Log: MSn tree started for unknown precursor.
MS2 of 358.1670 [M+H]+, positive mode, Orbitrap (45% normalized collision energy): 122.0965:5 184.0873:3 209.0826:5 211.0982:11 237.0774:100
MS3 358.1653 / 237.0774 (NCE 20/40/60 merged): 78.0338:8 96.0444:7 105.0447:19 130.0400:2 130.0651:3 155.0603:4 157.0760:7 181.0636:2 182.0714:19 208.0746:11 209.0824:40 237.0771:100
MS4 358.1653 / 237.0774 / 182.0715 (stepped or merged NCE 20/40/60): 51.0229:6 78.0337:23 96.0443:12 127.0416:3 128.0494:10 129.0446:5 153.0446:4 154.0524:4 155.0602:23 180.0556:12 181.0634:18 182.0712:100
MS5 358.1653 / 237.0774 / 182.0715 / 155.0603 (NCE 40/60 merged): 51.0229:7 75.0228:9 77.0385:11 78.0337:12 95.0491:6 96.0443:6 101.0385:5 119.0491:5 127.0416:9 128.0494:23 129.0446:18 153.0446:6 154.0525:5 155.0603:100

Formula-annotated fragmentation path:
C21H20N5O+, minus C8H11N gives C13H9N4O+, minus C2HNO gives C11H8N3+, minus CHN gives C10H7N2+
Question: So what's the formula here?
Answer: C21H19N5O
Question: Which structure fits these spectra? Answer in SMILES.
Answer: Cc1ccc(NC(=O)Nc2c(-c3ccncc3)nc3ccccn23)cc1C
Question: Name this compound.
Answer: 1-(3,4-DIMETHYLPHENYL)-3-[2-(PYRIDIN-4-YL)IMIDAZO[1,2-A]PYRIDIN-3-YL]UREA
